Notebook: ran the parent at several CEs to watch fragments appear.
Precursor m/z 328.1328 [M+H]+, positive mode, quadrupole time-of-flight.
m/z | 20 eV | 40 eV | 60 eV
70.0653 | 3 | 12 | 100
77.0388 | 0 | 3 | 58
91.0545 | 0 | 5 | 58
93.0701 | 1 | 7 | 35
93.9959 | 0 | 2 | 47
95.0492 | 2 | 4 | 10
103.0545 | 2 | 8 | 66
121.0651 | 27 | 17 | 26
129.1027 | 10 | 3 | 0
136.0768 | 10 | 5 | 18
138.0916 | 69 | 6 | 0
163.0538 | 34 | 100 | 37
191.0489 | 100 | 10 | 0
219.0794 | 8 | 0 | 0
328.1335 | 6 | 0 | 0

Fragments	163.0538 C5H11N2O2S+; 138.0916 C8H12NO+; 136.0768 C8H10NO+; 121.0651 C8H9O+; 103.0545 C8H7+; 95.0492 C6H7O+; 93.9959 CH4NO2S+; 93.0701 C7H9+
Formula	C14H21N3O4S
Smiles	c1ccc(C2CCCN2S(=O)(=O)N2CCCC2C(=O)NC)o1
